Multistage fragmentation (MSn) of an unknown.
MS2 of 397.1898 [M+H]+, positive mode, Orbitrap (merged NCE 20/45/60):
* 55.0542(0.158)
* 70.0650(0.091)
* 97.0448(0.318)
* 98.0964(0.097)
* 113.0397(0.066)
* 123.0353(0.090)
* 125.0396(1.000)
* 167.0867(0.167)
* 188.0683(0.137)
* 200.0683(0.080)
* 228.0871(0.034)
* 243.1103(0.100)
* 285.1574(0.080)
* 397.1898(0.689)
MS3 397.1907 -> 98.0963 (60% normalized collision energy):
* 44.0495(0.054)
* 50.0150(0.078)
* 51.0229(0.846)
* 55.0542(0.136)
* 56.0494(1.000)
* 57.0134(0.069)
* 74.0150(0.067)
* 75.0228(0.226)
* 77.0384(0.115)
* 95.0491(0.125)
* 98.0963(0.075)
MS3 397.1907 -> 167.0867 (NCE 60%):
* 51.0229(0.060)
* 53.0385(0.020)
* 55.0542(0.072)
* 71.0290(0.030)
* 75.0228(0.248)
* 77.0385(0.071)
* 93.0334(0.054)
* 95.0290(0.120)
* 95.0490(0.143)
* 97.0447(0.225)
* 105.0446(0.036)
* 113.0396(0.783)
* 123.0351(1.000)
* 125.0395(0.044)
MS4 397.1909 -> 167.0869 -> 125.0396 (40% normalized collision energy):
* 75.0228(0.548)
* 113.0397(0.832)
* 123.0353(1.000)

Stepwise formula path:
C21H25F4N2O+ -(C15H13F4NO)-> C6H12N+
C21H25F4N2O+ -(C11H13F3N2)-> C10H12FO+ -(C3H6)-> C7H6FO+
Chemical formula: C21H24F4N2O
Top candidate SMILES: Fc1ccc(OCCCCN2CCN(c3cccc(C(F)(F)F)c3)CC2)cc1
